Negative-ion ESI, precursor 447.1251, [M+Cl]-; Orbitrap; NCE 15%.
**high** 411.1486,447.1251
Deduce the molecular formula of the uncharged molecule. C21H24N4O3S
Assign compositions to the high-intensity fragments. 411.1486 C21H23N4O3S-
What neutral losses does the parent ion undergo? ClH (hydrogen chloride) to 411.1486
Does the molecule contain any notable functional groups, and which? amide; sulfonamide; benzene ring; piperidine; imidazole
SMILES: CCn1cnc(S(=O)(=O)N2CCC(C(=O)Nc3cccc4ccccc34)CC2)c1
What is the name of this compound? 1-[(1-ETHYL-1H-IMIDAZOL-4-YL)SULFONYL]-N-(NAPHTHALEN-1-YL)PIPERIDINE-4-CARBOXAMIDE
